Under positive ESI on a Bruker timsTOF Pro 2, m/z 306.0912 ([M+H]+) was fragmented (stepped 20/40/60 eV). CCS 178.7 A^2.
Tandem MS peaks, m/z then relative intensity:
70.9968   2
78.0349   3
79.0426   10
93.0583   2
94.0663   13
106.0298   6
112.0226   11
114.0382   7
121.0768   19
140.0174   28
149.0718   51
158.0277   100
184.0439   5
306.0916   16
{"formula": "C14H15N3O3S", "name": "2-[(pyridin-4-yl)formamido]ethyl 2,4-dimethyl-1,3-thiazole-5-carboxylate", "smiles": "C(COC(=O)c1sc(C)nc1C)NC(=O)c1ccncc1"}
